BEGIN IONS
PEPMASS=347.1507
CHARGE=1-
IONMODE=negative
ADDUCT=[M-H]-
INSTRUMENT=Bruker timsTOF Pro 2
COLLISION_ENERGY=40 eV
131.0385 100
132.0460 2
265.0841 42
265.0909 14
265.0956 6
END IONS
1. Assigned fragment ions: 265.0956 C16H13N2O2-, 265.0841 C15H11N3O2-
2. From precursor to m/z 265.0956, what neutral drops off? C4H6N2
3. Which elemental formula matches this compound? C20H20N4O2
4. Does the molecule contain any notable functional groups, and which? amide, nitrile, benzene ring, pyridine, indole
5. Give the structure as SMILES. CCOc1ccc2cc(C(=O)N(CCC#N)Cc3cccnc3)[nH]c2c1
